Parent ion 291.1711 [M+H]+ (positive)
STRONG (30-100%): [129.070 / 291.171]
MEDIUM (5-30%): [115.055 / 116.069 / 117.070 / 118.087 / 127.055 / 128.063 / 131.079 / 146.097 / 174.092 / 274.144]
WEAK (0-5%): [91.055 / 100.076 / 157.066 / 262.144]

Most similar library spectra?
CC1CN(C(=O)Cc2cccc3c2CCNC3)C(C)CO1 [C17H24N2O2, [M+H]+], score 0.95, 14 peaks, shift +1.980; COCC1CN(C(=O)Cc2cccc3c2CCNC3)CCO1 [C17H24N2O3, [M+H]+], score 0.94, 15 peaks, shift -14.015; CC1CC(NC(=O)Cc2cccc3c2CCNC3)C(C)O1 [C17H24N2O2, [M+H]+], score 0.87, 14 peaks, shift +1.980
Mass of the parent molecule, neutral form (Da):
290.1630
Formula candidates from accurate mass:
C13H23FN2O4 (-1.2 ppm), C16H22N2O3 (+2.7 ppm), C16H25ClF2 (+8.7 ppm); 15 CHNOPSFCl formulas within 10 ppm
So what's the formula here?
C16H22N2O3
Mass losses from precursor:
H3N (ammonia) to 274.144
List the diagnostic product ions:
100.076 = methylene-morpholinium; 91.055 = benzyl/tropylium
Unsaturation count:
7
What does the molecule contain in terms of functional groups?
amide; alcohol; secondary amine; benzene ring; morpholine
Structural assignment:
O=C(Cc1cccc2c1CCNC2)N1CCOC(CO)C1
Compound:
1-[2-(hydroxymethyl)morpholin-4-yl]-2-(1,2,3,4-tetrahydroisoquinolin-5-yl)ethan-1-one
Which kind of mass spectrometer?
Bruker timsTOF Pro 2
Which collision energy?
stepped 20/40/60 eV
CCS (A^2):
161.8
